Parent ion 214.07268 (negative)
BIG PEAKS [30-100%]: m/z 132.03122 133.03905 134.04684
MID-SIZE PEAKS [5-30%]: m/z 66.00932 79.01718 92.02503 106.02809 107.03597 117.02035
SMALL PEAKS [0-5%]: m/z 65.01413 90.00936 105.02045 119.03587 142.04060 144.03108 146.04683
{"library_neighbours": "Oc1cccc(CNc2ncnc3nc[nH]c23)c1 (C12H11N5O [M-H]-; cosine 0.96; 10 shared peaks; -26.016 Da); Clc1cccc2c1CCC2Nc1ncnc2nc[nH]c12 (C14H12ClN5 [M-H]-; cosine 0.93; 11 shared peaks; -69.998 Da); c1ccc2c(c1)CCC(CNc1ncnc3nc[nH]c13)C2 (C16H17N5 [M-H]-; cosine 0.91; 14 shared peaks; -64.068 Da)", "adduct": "[M-H]-", "formula": "C10H9N5O", "diagnostic_ions": "134.04684 = deprotonated adenine", "np_class": "Alkaloids; Pseudoalkaloids; Purine alkaloids", "groups": "furan, imidazole, pyrimidine", "name": "kinetin", "smiles": "c1coc(CNc2ncnc3nc[nH]c23)c1", "reported_from": "Oryza sativa, Cocos nucifera", "instrument": "Orbitrap ID-X", "collision_energy": "NCE 60"}
